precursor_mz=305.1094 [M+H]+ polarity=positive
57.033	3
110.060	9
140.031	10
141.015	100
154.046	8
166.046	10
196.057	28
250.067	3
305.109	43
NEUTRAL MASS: 304.1023
FORMULA: C16H14F2N2O2
PRECURSOR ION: C16H15F2N2O2+
FRAGMENTS: 196.057 C10H8F2NO+; 166.046 C9H6F2N+; 154.046 C8H6F2N+; 141.015 C7H3F2O+; 140.031 C7H4F2N+; 110.060 C6H8NO+; 57.033 C3H5O+
INSTRUMENT: Orbitrap ID-X
COLLISION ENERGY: stepped or merged NCE 20/30/60
